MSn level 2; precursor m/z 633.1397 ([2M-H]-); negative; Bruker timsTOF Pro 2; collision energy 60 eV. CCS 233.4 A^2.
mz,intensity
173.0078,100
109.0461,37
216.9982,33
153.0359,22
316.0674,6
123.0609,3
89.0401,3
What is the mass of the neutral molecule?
317.0733
Which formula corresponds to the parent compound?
C13H16FNO5S
The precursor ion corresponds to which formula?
C26H31F2N2O10S2-
Interpreted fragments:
173.0078 C7H6FO2S-; 153.0359 C8H6FO2-; 109.0461 C7H6F-
Compound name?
3-[(3-ethyl-3-hydroxyazetidin-1-yl)sulfonyl]-5-fluoro-4-methylbenzoic acid
SMILES:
CCC1(O)CN(S(=O)(=O)c2cc(C(=O)O)cc(F)c2C)C1
